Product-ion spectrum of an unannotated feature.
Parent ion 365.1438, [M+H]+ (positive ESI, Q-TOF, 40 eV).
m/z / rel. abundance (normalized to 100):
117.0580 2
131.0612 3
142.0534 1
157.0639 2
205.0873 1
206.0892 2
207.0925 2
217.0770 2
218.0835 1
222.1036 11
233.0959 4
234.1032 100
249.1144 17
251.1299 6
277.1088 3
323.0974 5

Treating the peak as [M+H]+ leaves a neutral of 365.1438 - 1.0073 = 364.1365 Da.
At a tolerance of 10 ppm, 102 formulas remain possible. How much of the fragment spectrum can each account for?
C20H20N4OS +2.0 ppm, 100%
C12H16N10O4 +2.5 ppm, 100%
C10H18F2N10OS +3.1 ppm, 99%
In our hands C20H20N4OS and C12H16N10O4 covered the product ions equally; we went with C20H20N4OS (+2.0 ppm, RDBE 13).
Given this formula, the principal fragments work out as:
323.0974 C17H15N4OS+, loss of C3H6
251.1299 C15H15N4+, loss of C5H6OS
249.1144 C15H13N4+, loss of C5H8OS
234.1032 C15H12N3+, loss of C5H9NOS
222.1036 C14H12N3+, loss of C6H9NOS
Substructure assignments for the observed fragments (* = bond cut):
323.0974 *SCC(=O)NCc1cn(-c2ccccc2)nc1-c1ccncc1
251.1299 *NCc1cn(-c2ccccc2)nc1-c1ccncc1
249.1144 *NCc1cn(-c2ccccc2)nc1-c1ccncc1
234.1032 *Cc1cn(-c2ccccc2)nc1-c1ccncc1
Taken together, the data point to C=CCSCC(=O)NCc1cn(-c2ccccc2)nc1-c1ccncc1 (C20H20N4OS).
